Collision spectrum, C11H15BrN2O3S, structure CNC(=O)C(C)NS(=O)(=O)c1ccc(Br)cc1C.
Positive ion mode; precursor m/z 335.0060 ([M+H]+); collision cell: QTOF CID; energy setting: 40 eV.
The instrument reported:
strong (>30%): 168.9653
medium (5-30%): 90.0469 110.0188 196.9715 232.9277
weak (<5%): 89.0393 216.9343
Collision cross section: 166.2
